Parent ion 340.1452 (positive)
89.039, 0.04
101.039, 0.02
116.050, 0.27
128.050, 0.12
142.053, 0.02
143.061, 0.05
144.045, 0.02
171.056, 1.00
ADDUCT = [M+H]+
CANDIDATE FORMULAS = C22H17N3O (+2.2 ppm), C16H19F2N3O3 (-4.5 ppm), C13H25NO7S (+8.1 ppm); 50 CHNOPSFCl formulas within 10 ppm
FORMULA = C22H17N3O
RDBE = 16
SMILES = O=C(Nc1cnc2ccccc2c1)N(c1ccccc1)c1ccccc1
INSTRUMENT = Bruker timsTOF Pro 2
COLLISION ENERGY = 60 eV
CCS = 188.3
